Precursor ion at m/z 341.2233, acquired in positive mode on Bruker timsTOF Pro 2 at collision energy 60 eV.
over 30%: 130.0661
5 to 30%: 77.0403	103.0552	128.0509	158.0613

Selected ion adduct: [M+H]+. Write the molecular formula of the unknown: C21H28N2O2. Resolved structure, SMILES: Cn1ccc2c(C(=O)N3CCC(OC4CCCCC4)CC3)cccc21.
